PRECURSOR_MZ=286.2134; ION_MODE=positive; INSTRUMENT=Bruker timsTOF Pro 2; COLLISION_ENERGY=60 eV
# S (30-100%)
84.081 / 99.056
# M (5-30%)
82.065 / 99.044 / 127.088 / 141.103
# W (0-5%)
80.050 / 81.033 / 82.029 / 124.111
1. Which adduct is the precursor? [M+H]+
2. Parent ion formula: C14H28N3O3+
3. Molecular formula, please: C14H27N3O3
4. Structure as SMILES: CC(C)NC1CCN(C(=O)NCC2COCCO2)CC1
